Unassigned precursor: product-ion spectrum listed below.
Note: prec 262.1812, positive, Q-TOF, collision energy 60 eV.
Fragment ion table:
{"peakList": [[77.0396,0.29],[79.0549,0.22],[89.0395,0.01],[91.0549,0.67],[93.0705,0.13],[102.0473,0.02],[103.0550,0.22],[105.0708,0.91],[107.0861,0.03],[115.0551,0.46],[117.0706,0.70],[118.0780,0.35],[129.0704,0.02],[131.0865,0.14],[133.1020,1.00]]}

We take [M+H]+, so the intact neutral weighs 262.1812 - 1.0073 = 261.1739 Da.
Within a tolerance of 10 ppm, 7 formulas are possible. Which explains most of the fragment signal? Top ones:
C9H23N7S +1.4 ppm, 7%
C16H23NO2 +4.0 ppm, 100%
C11H21F2N5 -9.9 ppm, 14%
C9H20FN7O +9.9 ppm, 37%
The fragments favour C16H23NO2 (+4.0 ppm; RDBE 6).
Going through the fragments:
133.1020 C10H13+, loss of C6H11NO2
118.0780 C9H10+, loss of C7H14NO2
117.0706 C9H9+, loss of C7H15NO2
115.0551 C9H7+, loss of C7H17NO2
105.0708 C8H9+, loss of C8H15NO2
91.0549 C7H7+, loss of C9H17NO2; benzyl/tropylium
77.0396 C6H5+, loss of C10H19NO2; phenyl
Bond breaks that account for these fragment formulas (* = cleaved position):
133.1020 *Cc1c(C)cc(C)cc1C
118.0780 *c1c(C)cc(C)cc1C
117.0706 *c1c(C)cc(C)cc1C
Assigned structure Cc1cc(C)cc(C)c1CN1CCCC(C(=O)O)C1; molecular formula C16H23NO2.
